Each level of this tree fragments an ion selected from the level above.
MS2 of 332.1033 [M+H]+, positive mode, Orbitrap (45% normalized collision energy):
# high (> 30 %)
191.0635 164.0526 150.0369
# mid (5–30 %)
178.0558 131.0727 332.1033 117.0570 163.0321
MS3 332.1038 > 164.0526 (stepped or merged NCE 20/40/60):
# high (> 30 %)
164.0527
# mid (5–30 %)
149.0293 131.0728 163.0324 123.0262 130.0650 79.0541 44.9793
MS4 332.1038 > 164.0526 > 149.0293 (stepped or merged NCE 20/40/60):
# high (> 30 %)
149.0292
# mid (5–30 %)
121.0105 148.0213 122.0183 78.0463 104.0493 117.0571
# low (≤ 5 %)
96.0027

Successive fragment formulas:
C14H17F3N3OS+ -(C5H7F3N2O)-> C9H10NS+ -(CH3)-> C8H7NS+
Assigned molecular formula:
C14H16F3N3OS
Any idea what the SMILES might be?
C(=O)(CCC(F)(F)F)NCCc1ccc(-c2cnn(C)c2)s1
